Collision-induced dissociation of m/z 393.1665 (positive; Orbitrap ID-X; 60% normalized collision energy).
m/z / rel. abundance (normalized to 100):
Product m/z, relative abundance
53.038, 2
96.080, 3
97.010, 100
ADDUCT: [M+H]+
NEUTRAL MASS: 392.1592
CANDIDATE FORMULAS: C20H28N2O2S2 (0.0 ppm), C25H22F2O2 (+1.1 ppm), C10H26FN6O7P (+1.9 ppm), C14H26Cl2N8O (-3.7 ppm); 70 CHNOPSFCl formulas within 5 ppm
FORMULA: C20H28N2O2S2
PRECURSOR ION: C20H29N2O2S2+
SMILES: CC(C)c1ccc(S(=O)(=O)NCC2CCN(Cc3cccs3)CC2)cc1
